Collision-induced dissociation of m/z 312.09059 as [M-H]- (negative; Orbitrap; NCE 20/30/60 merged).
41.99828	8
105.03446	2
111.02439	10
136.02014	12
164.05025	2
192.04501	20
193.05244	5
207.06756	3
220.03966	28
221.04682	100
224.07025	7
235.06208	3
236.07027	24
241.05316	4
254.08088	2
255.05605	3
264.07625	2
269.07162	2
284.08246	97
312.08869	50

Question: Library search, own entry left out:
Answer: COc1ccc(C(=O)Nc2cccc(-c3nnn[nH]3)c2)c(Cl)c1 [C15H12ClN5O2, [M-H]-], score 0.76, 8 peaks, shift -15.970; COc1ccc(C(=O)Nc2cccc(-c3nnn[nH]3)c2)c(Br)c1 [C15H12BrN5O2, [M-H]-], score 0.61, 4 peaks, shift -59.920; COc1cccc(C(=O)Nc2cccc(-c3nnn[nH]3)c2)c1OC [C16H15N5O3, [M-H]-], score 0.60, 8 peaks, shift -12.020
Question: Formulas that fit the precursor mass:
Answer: C17H16ClN3O (-1.0 ppm), C15H12FN5O2 (+1.2 ppm), C13H17FN3O3P (-4.1 ppm), C14H17ClFN3O2 (-4.7 ppm), C18H11N5O (+4.8 ppm); 20 CHNOPSFCl formulas within 5 ppm
Question: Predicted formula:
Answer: C15H12FN5O2
Question: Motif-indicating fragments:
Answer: 41.99828 = cyanate
Question: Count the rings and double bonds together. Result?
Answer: 12
Question: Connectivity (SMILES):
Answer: COc1ccc(C(=O)Nc2cccc(-c3nn[nH]n3)c2)c(F)c1
